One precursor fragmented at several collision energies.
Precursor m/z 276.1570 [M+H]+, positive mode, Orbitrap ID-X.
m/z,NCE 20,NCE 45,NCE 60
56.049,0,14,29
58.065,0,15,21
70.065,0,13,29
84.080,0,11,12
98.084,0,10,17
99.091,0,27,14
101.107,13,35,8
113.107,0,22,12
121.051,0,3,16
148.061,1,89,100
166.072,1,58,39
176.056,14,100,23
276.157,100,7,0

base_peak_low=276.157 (C12H18N7O+); base_peak_high=148.061 (C6H6N5+)
Q: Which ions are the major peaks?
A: 176.056 C7H6N5O+; 148.061 C6H6N5+; 121.051 C5H5N4+; 113.107 C6H13N2+; 101.107 C5H13N2+; 99.091 C5H11N2+; 98.084 C5H10N2+; 84.080 C5H10N+
Q: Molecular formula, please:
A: C12H17N7O
Q: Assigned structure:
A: CC1CNCCN1C(=O)Cn1cnc2c(N)ncnc21
